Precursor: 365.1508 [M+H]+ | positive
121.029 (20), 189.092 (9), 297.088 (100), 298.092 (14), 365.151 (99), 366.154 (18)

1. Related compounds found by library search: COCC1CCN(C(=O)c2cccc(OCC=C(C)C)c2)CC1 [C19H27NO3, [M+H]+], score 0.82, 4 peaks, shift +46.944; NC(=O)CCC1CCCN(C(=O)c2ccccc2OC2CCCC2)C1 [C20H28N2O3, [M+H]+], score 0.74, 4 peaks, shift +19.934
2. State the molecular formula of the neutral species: C21H20N2O4
3. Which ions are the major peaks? 297.088 C16H13N2O4+, 189.092 C12H13O2+, 121.029 C7H5O2+
4. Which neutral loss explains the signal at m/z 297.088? C5H8
5. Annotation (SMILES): CN1C(=O)c2ccc(NC(=O)c3ccc(OC4CCCC4)cc3)cc2C1=O
6. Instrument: Bruker timsTOF Pro 2
7. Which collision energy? 20 eV
8. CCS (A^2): 200.4
